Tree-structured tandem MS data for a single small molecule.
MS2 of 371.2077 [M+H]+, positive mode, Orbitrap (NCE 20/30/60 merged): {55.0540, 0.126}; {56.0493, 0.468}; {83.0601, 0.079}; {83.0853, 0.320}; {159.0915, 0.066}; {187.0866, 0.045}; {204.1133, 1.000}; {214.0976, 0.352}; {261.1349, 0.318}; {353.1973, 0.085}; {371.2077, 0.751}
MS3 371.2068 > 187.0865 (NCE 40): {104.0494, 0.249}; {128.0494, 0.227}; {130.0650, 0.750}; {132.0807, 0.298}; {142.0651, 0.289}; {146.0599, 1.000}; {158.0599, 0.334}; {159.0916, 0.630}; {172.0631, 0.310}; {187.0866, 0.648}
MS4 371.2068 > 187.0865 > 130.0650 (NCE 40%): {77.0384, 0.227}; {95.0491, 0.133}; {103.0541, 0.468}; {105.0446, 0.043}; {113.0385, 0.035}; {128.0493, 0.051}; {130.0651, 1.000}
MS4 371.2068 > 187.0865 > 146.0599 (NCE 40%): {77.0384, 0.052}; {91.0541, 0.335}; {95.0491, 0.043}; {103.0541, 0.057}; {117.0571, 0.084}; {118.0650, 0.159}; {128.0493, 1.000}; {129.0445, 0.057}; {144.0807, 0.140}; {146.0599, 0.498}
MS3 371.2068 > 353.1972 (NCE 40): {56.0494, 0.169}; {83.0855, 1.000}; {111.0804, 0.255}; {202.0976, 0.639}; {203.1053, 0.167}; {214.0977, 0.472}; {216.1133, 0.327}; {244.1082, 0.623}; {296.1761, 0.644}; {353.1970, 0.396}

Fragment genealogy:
C20H27N4O3+ -(C9H16N2O2)-> C11H11N2O+ -(C2H3NO)-> C9H8N+
C20H27N4O3+ -(C9H16N2O2)-> C11H11N2O+ -(C2H3N)-> C9H8NO+
C20H27N4O3+ -(H2O)-> C20H25N4O2+
1. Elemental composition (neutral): C20H26N4O3
2. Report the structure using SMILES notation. C1CCCC(C(=O)NCC(=O)Nc2c(C)n(C)n(-c3ccccc3)c2=O)C1
